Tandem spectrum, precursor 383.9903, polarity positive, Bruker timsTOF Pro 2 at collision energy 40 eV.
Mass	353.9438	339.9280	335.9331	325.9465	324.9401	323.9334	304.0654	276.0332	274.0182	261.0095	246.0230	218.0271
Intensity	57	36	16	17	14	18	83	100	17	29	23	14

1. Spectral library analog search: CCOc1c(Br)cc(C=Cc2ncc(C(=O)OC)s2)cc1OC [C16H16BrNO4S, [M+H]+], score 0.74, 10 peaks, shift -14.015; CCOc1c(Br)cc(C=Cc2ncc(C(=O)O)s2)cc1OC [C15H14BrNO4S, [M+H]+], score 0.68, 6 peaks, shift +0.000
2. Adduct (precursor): [M+H]+
3. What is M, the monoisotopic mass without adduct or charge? 382.9827
4. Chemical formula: C15H14BrNO4S
5. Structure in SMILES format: C(=Cc1ncc(C(=O)O)s1)c1cc(Br)c(OC)c(OCC)c1
6. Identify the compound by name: 2-[2-(3-bromo-5-ethoxy-4-methoxyphenyl)ethenyl]-1,3-thiazole-5-carboxylic acid
